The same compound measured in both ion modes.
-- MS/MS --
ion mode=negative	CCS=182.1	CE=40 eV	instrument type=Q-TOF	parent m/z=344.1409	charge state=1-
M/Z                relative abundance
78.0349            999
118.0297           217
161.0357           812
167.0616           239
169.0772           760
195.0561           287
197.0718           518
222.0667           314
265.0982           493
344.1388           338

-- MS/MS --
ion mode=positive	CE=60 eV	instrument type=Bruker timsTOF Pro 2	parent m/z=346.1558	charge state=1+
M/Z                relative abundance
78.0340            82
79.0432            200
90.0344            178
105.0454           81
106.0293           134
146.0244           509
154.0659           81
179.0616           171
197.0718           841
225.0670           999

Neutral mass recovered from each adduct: 345.1482 from 344.1409 as [M-H]-, 345.1485 from 346.1558 as [M+H]+.
- Determine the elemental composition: C21H19N3O2
- Major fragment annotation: from the [M+H]+ precursor, 225.0670 C13H9N2O2+; 197.0718 C12H9N2O+; 146.0244 C8H4NO2+; 90.0344 C6H4N+; 79.0432 C5H5N+
- SMILES: CC(NC(=O)c1ccccc1NC(=O)c1ccncc1)c1ccccc1
